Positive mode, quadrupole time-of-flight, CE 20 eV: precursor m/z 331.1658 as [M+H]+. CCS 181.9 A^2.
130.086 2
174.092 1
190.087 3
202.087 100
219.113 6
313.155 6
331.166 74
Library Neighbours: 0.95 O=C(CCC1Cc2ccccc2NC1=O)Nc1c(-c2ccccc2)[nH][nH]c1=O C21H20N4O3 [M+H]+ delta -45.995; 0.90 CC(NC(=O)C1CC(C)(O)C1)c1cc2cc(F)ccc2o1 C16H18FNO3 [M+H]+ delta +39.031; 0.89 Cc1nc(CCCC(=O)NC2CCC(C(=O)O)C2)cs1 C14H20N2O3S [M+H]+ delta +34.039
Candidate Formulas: C18H22N2O4 (+1.7 ppm), C9H27N6O3PS (-5.4 ppm), C11H27FN4O2S2 (+7.8 ppm), C15H23F5O2 (-10.0 ppm); 48 CHNOPSFCl formulas within 10 ppm
Formula: C18H22N2O4
Precursor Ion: C18H23N2O4+
Groups: amide, methoxy, benzene ring
Name: N-{2-[2-(4-methoxyphenyl)-1,3-oxazol-4-yl]ethyl}-2-(oxolan-2-yl)acetamide
Smiles: COc1ccc(-c2nc(CCNC(=O)CC3CCCO3)co2)cc1
